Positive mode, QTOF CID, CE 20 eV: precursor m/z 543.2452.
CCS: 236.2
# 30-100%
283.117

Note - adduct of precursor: [2M+Na]+
Elemental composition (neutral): C13H16N4O2
Fragment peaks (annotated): 283.117 C13H16N4NaO2+
